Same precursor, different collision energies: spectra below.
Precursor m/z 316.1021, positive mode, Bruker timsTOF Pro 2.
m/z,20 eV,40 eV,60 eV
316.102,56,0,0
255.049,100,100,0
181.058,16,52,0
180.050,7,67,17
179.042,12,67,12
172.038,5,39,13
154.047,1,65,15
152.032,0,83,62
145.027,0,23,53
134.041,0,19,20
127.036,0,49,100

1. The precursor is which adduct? [M+H]+
2. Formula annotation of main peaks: 255.049 C10H6F3N4O+, 145.027 C7H4F3+
3. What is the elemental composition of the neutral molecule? C12H12F3N5O2
4. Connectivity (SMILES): N(C(=O)NOCC)c1cn(-c2ccccc2C(F)(F)F)nn1
